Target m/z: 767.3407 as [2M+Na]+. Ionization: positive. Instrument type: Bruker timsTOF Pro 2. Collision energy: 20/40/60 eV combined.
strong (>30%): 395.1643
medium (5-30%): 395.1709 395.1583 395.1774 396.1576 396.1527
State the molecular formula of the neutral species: C17H23F3N4O2.
